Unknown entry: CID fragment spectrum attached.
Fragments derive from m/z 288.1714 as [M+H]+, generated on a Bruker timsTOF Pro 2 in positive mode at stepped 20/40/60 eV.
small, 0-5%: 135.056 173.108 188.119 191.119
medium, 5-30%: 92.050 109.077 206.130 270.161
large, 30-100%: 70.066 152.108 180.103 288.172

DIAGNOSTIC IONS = 70.066 = pyrrolinium (proline/pyrrolidine immonium)
FORMULA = C16H21N3O2
RDBE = 8
GROUPS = amide; pyridine; pyrrolidine
NAME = (2S)-1-(2-cyclopropylacetyl)-N-(6-methylpyridin-2-yl)pyrrolidine-2-carboxamide
SMILES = Cc1cccc(NC(=O)C2CCCN2C(=O)CC2CC2)n1
